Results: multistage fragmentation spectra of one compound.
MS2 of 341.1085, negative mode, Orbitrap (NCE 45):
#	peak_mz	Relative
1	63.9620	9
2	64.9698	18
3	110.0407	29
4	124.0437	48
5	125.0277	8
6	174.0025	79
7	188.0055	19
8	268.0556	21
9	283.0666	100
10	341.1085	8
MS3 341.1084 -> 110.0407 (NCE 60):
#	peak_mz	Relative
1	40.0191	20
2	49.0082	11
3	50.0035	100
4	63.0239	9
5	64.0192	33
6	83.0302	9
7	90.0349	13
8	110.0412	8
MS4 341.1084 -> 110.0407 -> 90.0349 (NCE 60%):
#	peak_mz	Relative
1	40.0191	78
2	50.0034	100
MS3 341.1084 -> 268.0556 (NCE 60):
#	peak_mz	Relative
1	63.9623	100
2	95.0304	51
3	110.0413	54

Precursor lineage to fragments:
C14H18FN4O3S- -(C8H13N3O3S)-> C6H5FN- -(FH)-> C6H4N-
C14H18FN4O3S- -(C3H7NO)-> C11H11FN3O2S-
{"adduct": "[M-H]-", "formula": "C14H19FN4O3S", "smiles": "CC(CO)NS(=O)(=O)c1cc(F)ccc1NCc1ccn(C)n1"}
